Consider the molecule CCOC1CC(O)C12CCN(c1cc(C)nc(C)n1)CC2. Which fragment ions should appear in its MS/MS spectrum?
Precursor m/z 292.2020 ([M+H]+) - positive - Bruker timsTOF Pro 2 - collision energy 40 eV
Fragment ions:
# s, > 30 %
220.145 [C12H18N3O+]
# m, 5–30 %
136.087 [C7H10N3+] 190.134 [C11H16N3+] 248.176 [C14H22N3O+] 292.202 [C16H26N3O2+]
# w, ≤ 5 %
109.076 [C6H9N2+] 202.133 [C12H16N3+]
